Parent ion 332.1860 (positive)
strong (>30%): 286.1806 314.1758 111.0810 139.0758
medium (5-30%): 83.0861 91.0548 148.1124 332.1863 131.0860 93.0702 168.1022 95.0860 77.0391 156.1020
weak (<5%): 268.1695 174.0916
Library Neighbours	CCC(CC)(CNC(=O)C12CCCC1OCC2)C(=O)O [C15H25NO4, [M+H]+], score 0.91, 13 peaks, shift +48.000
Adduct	[M+H]+
Neutral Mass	331.1784
Formula	C19H25NO4
Fragments	314.1758 C19H24NO3+; 286.1806 C18H24NO2+; 139.0758 C8H11O2+; 111.0810 C7H11O+; 83.0861 C6H11+
Neutral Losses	H2O (water) to 314.1758, CH2O2 (formic acid (or H2O + CO)) to 286.1806
Diagnostic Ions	77.0391 = phenyl
Groups	carboxylic acid, amide, benzene ring
Smiles	CCC(CNC(=O)C12CCCC1OCC2)(C(=O)O)c1ccccc1
Name	rac-2-({[(3aR,6aS)-hexahydro-2H-cyclopenta[b]furan-3a-yl]formamido}methyl)-2-phenylbutanoic acid
Instrument	Bruker timsTOF Pro 2
Collision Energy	20/40/60 eV combined
Ccs	173.8
